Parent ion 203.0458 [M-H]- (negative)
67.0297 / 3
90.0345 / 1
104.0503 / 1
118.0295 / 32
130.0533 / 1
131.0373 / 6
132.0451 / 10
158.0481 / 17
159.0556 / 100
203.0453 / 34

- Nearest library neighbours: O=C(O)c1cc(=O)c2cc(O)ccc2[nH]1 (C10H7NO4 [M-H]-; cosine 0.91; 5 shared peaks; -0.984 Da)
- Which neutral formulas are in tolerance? C8H10F2N2S (-1.0 ppm), C6H12F3O2P (+1.8 ppm), C10H8N2O3 (-2.0 ppm), C5H9ClN6O (+2.2 ppm), C5H8F4N2O2 (+4.3 ppm); 6 CHNOPSFCl formulas within 5 ppm
- Which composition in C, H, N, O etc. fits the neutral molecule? C10H8N2O3
- Formula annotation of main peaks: 159.0556 C9H7N2O-, 158.0481 C9H6N2O-
- Can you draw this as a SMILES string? O=C(O)c1cc(-n2ccnc2)ccc1O
- Instrument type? Orbitrap ID-X
- Which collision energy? stepped or merged NCE 20/30/60
